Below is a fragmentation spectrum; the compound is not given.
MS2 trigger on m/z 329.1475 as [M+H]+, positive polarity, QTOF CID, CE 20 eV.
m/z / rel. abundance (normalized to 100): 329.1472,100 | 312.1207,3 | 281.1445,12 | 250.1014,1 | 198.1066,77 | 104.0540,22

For [M+H]+ the neutral molecule weighs 329.1475 - 1.0073 = 328.1402.
Taking C14H24N4OS2 from the 51 candidates at 10 ppm (+3.3 ppm error, RDBE 5).
How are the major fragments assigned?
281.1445 C13H21N4OS+, loss of methanethiol (CH4S)
198.1066 C9H16N3S+, loss of C5H9NOS
104.0540 C4H10NS+, loss of C10H15N3OS
Bond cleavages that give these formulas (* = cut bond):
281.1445 *CCC(N)C(=O)N1CCN(c2nc(C)c(C)s2)CC1
198.1066 *N1CCN(c2nc(C)c(C)s2)CC1
104.0540 *C(N)CCSC
This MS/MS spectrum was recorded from CSCCC(N)C(=O)N1CCN(c2nc(C)c(C)s2)CC1, which has the formula C14H24N4OS2.
